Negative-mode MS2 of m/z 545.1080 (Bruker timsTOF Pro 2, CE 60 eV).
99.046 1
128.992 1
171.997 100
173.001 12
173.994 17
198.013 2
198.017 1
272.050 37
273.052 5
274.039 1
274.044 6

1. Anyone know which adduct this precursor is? [2M-H]-
2. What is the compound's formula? C12H13ClFNO3
3. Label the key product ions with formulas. 171.997 C7H4ClFNO-
4. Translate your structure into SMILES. CC(NC(=O)c1ccc(F)c(Cl)c1)C(C)C(=O)O
5. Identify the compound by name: 3-[(3-chloro-4-fluorophenyl)formamido]-2-methylbutanoic acid
